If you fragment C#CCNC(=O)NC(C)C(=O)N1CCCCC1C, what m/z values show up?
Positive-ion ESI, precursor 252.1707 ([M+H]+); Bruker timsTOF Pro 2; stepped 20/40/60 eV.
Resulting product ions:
197.130 83 C10H17N2O2+
194.108 7
171.150 100 C9H19N2O+
153.067 4 C7H9N2O2+
125.073 14 C6H9N2O+
116.071 5
116.058 7 C4H8N2O2+
115.049 13 C4H7N2O2+
100.113 76 C6H14N+
99.057 22 C4H7N2O+
98.098 4 C6H12N+
